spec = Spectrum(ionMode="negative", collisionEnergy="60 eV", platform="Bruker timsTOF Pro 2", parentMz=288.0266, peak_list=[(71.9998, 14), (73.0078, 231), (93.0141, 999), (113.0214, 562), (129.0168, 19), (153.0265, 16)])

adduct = [M-H]-
formula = C10H9F2N3O3S
smiles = CCc1nc(NS(=O)(=O)c2cc(F)cc(F)c2)no1
